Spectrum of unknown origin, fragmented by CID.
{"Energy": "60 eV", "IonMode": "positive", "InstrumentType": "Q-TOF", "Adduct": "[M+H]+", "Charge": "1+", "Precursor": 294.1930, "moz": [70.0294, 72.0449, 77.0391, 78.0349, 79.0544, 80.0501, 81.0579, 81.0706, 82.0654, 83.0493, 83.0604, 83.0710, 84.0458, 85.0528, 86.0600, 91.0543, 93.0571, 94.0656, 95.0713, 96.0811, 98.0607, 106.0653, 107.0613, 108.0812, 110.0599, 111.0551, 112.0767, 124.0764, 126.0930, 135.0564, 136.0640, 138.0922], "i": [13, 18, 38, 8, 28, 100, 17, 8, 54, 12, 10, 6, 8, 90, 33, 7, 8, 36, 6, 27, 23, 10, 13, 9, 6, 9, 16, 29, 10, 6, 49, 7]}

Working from [M+H]+: M = 294.1930 - 1.0073 = 293.1857 Da.
Q: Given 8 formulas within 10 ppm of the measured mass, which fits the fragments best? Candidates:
C14H23N5O2 +1.9 ppm, 98%
C11H24FN5O3 -2.0 ppm, 55%
C12H28N3O3P -3.8 ppm, 55%
C9H24ClN9 +4.8 ppm, 53%
Fragments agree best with C14H23N5O2, which has 6 rings plus double bonds and a +1.9 ppm error.
Assign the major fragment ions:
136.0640 C5H6N5+, loss of C9H18O2
124.0764 C7H10NO+, loss of C7H14N4O
98.0607 C5H8NO+, loss of C9H16N4O
96.0811 C6H10N+, loss of C8H14N4O2
94.0656 C6H8N+, loss of C8H16N4O2
82.0654 C5H8N+, loss of C9H16N4O2
80.0501 C5H6N+, loss of C9H18N4O2
79.0544 C6H7+, loss of C8H17N5O2
77.0391 C6H5+, loss of C8H19N5O2
Final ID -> CNC(C)c1cn(CC(=O)N2CCOCC2C2CC2)nn1 | C14H23N5O2
